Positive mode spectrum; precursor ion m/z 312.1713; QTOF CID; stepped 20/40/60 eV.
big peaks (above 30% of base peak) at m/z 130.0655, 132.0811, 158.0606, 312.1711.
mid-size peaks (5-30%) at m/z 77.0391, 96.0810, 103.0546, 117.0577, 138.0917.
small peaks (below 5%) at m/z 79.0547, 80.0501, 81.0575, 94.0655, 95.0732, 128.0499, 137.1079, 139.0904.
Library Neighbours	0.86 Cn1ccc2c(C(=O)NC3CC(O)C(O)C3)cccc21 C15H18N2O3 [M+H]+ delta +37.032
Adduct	[M+H]+
Neutral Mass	311.1634
Formula	C18H21N3O2
Precursor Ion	C18H22N3O2+
Rdbe	10
Smiles	Cc1noc(C)c1C(C)CNC(=O)c1cc2c(C)cccn2c1
Name	N-[2-(3,5-dimethyl-1,2-oxazol-4-yl)propyl]-8-methylindolizine-2-carboxamide
